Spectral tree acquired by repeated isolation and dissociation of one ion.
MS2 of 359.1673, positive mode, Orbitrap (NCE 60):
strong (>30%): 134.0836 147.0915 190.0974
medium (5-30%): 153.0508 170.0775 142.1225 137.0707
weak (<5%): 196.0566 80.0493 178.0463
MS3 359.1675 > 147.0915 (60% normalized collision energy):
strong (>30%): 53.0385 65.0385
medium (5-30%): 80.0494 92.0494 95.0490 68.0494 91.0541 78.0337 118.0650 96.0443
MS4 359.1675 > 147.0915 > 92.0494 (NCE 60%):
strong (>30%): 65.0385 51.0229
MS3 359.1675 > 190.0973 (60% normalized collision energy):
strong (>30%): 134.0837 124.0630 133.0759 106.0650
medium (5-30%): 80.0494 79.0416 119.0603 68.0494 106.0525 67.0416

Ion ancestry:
C19H21F2N4O+ -(C10H10F2N2O)-> C9H11N2+ -(C3H5N)-> C6H6N+
C19H21F2N4O+ -(C9H9F2N)-> C10H12N3O+
State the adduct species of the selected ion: [M+H]+
MolecularFormula: C19H20F2N4O
Structure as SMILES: O=C(NCCc1cnc(C2CC2)nc1)N1CCc2c(F)ccc(F)c2C1
